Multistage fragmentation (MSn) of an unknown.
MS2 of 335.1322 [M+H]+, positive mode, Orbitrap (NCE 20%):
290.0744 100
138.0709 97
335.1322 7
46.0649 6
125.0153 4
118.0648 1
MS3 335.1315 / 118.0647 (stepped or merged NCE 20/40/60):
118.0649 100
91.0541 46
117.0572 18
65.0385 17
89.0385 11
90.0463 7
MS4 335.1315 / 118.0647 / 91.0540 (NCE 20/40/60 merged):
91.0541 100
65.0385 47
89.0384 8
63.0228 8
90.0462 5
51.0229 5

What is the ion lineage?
C18H21ClFN2O+, minus C10H13ClFNO gives C8H8N+, minus CHN gives C7H7+
Molecular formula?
C18H20ClFN2O
Any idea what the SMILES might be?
CN(C)C(CNC(=O)Cc1ccc(Cl)cc1)c1ccc(F)cc1
